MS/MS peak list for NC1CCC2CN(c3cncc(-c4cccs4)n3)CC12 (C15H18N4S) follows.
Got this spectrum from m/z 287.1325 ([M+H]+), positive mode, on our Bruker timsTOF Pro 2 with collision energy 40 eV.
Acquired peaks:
strong (>30%): 190.0440 [C9H8N3S+] 270.1067 [C15H16N3S+]
medium (5-30%): 161.0172 [C8H5N2S+] 81.0706 [C6H9+] 204.0596 [C10H10N3S+] 79.0550 [C6H7+] 134.0067 178.0437 [C8H8N3S+] 163.0333 [C8H7N2S+] 77.0393 [C6H5+] 93.0704 [C7H9+]
weak (<5%): 268.0906 91.0547 [C7H7+] 287.1330 [C15H19N4S+] 216.0591 [C11H10N3S+] 228.0596 [C12H10N3S+] 242.0758 [C13H12N3S+] 241.0793 [C14H13N2S+]
Collision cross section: 165.5
